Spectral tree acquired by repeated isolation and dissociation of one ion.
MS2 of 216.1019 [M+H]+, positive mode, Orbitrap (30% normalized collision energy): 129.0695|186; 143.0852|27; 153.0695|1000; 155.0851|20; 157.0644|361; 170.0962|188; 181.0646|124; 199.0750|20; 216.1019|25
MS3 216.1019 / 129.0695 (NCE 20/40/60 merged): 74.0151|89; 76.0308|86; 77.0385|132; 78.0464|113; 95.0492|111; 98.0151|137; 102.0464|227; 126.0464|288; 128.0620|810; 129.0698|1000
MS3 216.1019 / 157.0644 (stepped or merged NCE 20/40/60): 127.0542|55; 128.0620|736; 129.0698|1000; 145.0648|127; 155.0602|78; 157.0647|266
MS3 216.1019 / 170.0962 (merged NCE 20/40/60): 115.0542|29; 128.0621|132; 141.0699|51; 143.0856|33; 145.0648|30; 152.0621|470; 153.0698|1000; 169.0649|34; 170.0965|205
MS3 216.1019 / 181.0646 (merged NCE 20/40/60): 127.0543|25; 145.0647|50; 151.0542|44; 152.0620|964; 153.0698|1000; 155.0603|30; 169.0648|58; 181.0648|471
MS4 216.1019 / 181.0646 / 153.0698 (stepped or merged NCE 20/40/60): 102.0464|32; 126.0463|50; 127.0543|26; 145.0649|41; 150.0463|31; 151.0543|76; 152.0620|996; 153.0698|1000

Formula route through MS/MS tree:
C13H14NO2+, minus C3H5NO2 gives C10H9+
C13H14NO2+, minus C2H5NO gives C11H9O+
C13H14NO2+, minus CH2O2 gives C12H12N+
C13H14NO2+, minus H5NO gives C13H9O+, minus CO gives C12H9+
Question: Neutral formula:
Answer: C13H13NO2
Question: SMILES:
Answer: NC(Cc1cccc2ccccc12)C(=O)O
